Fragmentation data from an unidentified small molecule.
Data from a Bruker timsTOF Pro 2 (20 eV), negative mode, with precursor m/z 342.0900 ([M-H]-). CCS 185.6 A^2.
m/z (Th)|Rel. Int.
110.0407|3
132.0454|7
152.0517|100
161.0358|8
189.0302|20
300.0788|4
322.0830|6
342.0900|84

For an [M-H]- ion, the uncharged species has mass 342.0900 + 1.0073 = 343.0973 Da.
81 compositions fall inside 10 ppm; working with C17H14FN3O4 (+1.3 ppm; RDBE 12).
Annotated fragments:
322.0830 C17H12N3O4-, loss of hydrogen fluoride (FH)
189.0302 C9H5N2O3-, loss of C8H8FNO
161.0358 C8H5N2O2-, loss of C9H8FNO2
152.0517 C8H7FNO-, loss of C9H6N2O3
132.0454 C8H6NO-, loss of C9H7FN2O3
Structural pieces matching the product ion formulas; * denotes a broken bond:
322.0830 *c1ccc(NC(C)=O)cc1C(=O)Nc1ccc2c(c1)oc(=O)n2C
189.0302 *C(=O)Nc1ccc2c(c1)oc(=O)n2C
161.0358 *Nc1ccc2c(c1)oc(=O)n2C
152.0517 *c1cc(NC(C)=O)ccc1F
Assigned: 5-acetamido-2-fluoro-N-(3-methyl-2-oxo-2,3-dihydro-1,3-benzoxazol-6-yl)benzamide / C17H14FN3O4 / CC(=O)Nc1ccc(F)c(C(=O)Nc2ccc3c(c2)oc(=O)n3C)c1
